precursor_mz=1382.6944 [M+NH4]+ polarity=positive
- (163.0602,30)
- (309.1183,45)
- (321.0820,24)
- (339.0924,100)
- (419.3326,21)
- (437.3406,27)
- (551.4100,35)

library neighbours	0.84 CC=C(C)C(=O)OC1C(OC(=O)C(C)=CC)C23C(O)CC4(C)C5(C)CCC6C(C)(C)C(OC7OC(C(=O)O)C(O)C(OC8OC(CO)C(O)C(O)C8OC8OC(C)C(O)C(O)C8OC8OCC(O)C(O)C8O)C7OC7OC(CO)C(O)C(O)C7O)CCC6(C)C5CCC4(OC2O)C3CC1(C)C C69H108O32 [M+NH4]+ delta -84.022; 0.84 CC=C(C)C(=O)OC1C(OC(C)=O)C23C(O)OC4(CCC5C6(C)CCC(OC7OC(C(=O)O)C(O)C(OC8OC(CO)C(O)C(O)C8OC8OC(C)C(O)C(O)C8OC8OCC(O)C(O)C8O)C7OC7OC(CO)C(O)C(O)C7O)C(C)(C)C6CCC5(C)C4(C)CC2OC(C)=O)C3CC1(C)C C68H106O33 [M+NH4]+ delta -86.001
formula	C65H104O30
class	Prenol lipids / Terpene glycosides
smiles	CCCC=CC(=O)OC1CC(C)(C)CC2C13C(O)CC1(C)C4(C)CCC5C(C)(C)C(OC6OC(C(=O)O)C(O)C(OC7OC(CO)C(O)C(O)C7OC7OC(C)C(O)C(O)C7OC7OCC(O)(CO)C7O)C6OC6OC(CO)C(O)C(O)C6O)CCC5(C)C4CCC21OC3O
instrument	Orbitrap ID-X
collision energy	15% (normalized)
